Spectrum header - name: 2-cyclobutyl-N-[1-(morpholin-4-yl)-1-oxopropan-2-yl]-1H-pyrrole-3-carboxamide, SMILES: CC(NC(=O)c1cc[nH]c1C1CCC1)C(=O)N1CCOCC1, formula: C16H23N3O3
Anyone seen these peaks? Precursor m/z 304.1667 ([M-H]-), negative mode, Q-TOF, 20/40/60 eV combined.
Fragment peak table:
304.1669 (999, C16H22N3O3-), 92.0509 (443, C6H6N-), 276.1359 (289, C14H18N3O3-), 120.0819 (156, C8H10N-), 189.0675 (147, C10H9N2O2-), 217.0985 (133, C12H13N2O2-), 147.0568 (110, C8H7N2O-)
Ion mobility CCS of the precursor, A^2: 176.9
